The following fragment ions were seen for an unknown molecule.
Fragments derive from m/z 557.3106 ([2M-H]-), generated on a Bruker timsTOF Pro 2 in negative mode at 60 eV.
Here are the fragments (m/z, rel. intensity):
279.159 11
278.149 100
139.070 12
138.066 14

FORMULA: C14H21N3O3
GROUPS: carboxylic acid, amide, pyrazole
SMILES: CCn1cc(C(=O)NC2CCCCCC2C(=O)O)cn1
NAME: 2-(1-ethyl-1H-pyrazole-4-amido)cycloheptane-1-carboxylic acid
